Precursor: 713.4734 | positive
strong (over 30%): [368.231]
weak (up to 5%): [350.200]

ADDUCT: [2M+Na]+
FORMULA: C20H31N3O2
PRECURSOR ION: C40H62N6NaO4+
FRAGMENTS: 368.231 C20H31N3NaO2+
INSTRUMENT: Bruker timsTOF Pro 2
COLLISION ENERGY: 40 eV
CCS: 271.7
